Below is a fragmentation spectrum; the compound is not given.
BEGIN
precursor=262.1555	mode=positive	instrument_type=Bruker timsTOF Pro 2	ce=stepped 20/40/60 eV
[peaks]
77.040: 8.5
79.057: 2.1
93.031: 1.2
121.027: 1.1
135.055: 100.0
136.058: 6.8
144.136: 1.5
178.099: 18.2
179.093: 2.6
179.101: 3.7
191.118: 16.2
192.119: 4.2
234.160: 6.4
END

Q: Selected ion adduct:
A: [M+H-NH3]+
Q: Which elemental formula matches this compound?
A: C14H22N4O2
Q: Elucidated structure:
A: CC(NC(=O)c1cc(C2CC2)nn1C(C)(C)C)C(N)=O
Q: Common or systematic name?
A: 2-[(1-tert-butyl-3-cyclopropyl-1H-pyrazol-5-yl)formamido]propanamide
